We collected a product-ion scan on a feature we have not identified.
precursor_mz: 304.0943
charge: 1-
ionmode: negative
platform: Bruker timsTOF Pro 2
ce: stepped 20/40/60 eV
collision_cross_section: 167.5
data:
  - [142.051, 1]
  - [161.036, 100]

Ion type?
[M-H]-
Anyone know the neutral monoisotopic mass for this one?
305.1012
Peak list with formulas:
161.036 C8H5N2O2-
Assign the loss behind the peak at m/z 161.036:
C6H9NO3
Which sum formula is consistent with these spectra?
C14H15N3O5
What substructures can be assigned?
ester, amide, benzene ring, pyrimidine
Any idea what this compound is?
1-carbamoylethyl 3-(2,4-dioxo-1,2,3,4-tetrahydroquinazolin-1-yl)propanoate
Structure, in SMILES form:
CC(OC(=O)CCn1c(=O)[nH]c(=O)c2ccccc21)C(N)=O
